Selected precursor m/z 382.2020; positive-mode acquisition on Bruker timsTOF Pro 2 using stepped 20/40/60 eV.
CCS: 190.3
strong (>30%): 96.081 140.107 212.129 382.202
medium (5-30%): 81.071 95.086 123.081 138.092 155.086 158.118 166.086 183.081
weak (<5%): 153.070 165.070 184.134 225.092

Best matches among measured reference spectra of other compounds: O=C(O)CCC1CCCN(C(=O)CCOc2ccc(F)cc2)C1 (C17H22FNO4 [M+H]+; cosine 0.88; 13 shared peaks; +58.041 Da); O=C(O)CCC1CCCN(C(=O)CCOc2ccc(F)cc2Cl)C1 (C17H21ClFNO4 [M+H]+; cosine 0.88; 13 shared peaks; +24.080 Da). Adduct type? [M+H]+. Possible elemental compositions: C23H27NO4 (+1.9 ppm), C18H33F2NOS2 (-6.4 ppm), C9H27F3N9O2P (-7.9 ppm); 55 CHNOPSFCl formulas within 10 ppm. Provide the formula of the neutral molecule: C23H27NO4. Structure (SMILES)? O=C(O)CCC1CCCN(C(=O)CCOc2ccccc2-c2ccccc2)C1.
